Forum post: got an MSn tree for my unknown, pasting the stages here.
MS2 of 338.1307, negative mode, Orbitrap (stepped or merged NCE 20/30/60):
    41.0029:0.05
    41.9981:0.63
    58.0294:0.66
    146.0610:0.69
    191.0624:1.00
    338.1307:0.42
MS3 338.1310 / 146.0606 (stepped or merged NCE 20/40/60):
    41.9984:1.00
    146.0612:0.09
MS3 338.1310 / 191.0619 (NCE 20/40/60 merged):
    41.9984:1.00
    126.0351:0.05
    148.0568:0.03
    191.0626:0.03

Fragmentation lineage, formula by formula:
C19H17FN3O2-, minus C10H9FN2O gives C9H8NO-
Adduct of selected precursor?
[M-H]-
What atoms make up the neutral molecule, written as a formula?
C19H18FN3O2
Any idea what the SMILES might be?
Cn1cc(C(=O)NC(CC(N)=O)c2ccccc2)c2cc(F)ccc21
